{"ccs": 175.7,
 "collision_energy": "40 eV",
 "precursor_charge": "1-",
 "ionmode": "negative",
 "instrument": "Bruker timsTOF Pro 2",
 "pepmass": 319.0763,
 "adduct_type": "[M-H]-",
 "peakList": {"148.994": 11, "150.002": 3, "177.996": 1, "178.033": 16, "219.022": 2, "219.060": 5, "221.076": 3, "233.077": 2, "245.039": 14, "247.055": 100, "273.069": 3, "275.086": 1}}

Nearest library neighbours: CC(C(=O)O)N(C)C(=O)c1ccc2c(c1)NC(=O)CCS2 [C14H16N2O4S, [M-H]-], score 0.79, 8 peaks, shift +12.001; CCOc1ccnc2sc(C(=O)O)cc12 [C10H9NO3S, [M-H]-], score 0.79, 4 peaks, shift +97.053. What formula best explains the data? C15H16N2O4S. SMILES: O=C1CCSc2ccc(C(=O)N3CCCC3C(=O)O)cc2N1.
